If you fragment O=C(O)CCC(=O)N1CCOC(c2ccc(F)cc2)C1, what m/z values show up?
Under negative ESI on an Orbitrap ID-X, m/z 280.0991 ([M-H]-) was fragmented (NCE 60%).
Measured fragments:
150.072 101 C9H9FN-
137.040 261
135.024 26
123.025 26 C7H4FO-
119.050 83 C8H7O-
119.030 63 C8H4F-
103.018 32 C7H3O-
99.008 630 C4H3O3-
98.061 21 C5H8NO-
95.030 131 C6H4F-
73.029 999 C3H5O2-
71.050 39 C4H7O-
71.013 31 C3H3O2-
55.018 549 C3H3O-
